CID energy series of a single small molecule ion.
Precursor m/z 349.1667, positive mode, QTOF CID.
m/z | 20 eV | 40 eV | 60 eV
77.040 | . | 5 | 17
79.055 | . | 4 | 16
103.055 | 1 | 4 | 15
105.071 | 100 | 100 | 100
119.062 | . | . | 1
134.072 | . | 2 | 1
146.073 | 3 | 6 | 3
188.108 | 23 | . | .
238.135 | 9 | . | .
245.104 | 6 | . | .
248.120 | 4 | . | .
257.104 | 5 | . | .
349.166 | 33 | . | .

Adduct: [M+H]+
Fragments: 188.108 C12H14NO+, 105.071 C8H9+, 103.055 C8H7+, 79.055 C6H7+, 77.040 C6H5+
Formula: C20H20N4O2
Smiles: n1cc2cccc(NC(=O)C3CCC(=O)N3Cc3ccc(C)cc3)c2[nH]1
